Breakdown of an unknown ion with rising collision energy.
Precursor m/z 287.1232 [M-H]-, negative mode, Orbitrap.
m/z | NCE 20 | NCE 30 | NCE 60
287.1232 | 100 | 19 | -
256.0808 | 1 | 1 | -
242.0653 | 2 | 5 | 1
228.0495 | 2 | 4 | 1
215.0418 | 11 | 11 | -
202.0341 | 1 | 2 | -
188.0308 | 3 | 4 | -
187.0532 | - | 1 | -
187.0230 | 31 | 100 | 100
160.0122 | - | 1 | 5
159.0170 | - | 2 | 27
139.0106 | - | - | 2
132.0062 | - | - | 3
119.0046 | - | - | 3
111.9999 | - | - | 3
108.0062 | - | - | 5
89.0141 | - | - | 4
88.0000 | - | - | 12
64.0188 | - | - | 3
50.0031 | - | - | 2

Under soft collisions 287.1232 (C11H14F3N6-) leads; under hard collisions 187.0230 (C6H2F3N4-) leads.
Q: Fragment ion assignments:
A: 215.0418 C7H4F3N5-; 187.0230 C6H2F3N4-
Q: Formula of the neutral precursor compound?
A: C11H15F3N6
Q: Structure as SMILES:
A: C(CN(C)CC)Nc1ccc2nnc(C(F)(F)F)n2n1
